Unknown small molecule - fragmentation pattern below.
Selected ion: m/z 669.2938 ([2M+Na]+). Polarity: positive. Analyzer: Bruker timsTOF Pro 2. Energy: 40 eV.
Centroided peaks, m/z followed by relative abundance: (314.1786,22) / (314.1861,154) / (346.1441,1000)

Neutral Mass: 323.1533
Precursor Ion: C34H44F2N2NaO8+
Formula: C17H22FNO4
Rdbe: 7
Smiles: CCCC1(COC)CCCN1C(=O)c1ccc(C(=O)O)cc1F
Name: 3-fluoro-4-[2-(methoxymethyl)-2-propylpyrrolidine-1-carbonyl]benzoic acid
